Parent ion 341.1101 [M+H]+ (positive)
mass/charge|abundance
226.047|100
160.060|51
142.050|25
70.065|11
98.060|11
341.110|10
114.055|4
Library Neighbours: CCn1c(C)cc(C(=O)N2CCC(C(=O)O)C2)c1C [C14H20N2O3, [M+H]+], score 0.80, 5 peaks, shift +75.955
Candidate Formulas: C22H16N2S (-1.8 ppm), C16H15F3N2O3 (-1.9 ppm), C11H21N2O8P (-2.1 ppm); 46 CHNOPSFCl formulas within 5 ppm
Formula: C16H15F3N2O3
Fragments: 226.047 C11H7F3NO+, 142.050 C6H8NO3+, 114.055 C5H8NO2+, 98.060 C5H8NO+, 70.065 C4H8N+
Smiles: Cn1c(C(=O)N2CCC(C(=O)O)C2)cc2cc(C(F)(F)F)ccc21
Instrument: Orbitrap ID-X
Collision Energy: NCE 20%
